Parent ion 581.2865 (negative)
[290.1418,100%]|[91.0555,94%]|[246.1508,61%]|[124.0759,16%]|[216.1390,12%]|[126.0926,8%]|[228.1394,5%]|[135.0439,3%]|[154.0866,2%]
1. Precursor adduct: [2M-H]-
2. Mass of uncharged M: 291.1471
3. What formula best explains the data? C16H21NO4
4. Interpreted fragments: 246.1508 C15H20NO2-; 228.1394 C15H18NO-; 216.1390 C14H18NO-; 135.0439 C8H7O2-; 126.0926 C7H12NO-; 124.0759 C7H10NO-; 91.0555 C7H7-
5. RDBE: 7
6. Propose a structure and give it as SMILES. O=C(Cc1ccc(C(=O)O)cc1)NCCC1CCCOC1
7. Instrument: Bruker timsTOF Pro 2
8. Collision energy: 60 eV
9. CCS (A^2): 242.9
